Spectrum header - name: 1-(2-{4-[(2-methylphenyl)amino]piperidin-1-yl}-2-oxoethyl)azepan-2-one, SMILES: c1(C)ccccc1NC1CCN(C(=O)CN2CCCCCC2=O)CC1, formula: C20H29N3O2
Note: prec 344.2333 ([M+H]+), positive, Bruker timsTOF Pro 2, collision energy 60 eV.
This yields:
peak,MZ,INTENSITY,annotation
1,98.097,1000,C6H12N+
2,126.092,305,C7H12NO+
3,125.016,55,
4,81.070,39,C6H9+
5,154.087,33,C8H12NO2+
6,69.070,21,C5H9+
